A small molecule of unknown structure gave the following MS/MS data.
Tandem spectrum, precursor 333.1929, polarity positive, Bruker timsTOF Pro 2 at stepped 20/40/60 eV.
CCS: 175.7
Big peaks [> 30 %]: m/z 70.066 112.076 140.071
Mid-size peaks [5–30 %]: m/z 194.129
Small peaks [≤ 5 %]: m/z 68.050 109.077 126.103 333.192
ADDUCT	[M+H]+
FORMULA	C17H24N4O3
GROUPS	amide, piperidine, pyrrolidine
SMILES	CC(=O)N1CCCC1C(=O)N1CCC(c2noc(C3CC3)n2)CC1
